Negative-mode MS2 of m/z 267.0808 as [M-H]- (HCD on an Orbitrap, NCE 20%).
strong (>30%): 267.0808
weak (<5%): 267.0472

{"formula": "C12H16N2O3S", "smiles": "Cc1ccc(S(N)(=O)=O)c(C(=O)NCC2CC2)c1"}
